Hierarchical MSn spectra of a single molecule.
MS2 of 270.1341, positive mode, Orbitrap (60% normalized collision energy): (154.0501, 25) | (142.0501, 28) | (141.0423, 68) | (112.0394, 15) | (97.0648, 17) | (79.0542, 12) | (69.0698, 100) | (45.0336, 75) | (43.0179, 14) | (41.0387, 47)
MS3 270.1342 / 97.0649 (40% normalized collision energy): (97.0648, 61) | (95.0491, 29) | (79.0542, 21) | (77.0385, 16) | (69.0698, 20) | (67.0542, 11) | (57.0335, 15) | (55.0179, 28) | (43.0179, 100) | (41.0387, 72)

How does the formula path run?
C13H20NO5+, minus C7H11NO4 gives C6H9O+
- How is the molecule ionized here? [M+H]+
- Formula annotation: C13H19NO5
- Structural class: Pyridines and derivatives / Hydropyridines
- Structure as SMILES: COC(O)(CC(C)C)C1Oc2cc(C)[nH]c(=O)c2O1
- Name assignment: 2-(1-hydroxy-1-methoxy-3-methylbutyl)-6-methyl-5H-[1,3]dioxolo[4,5-c]pyridin-4-one
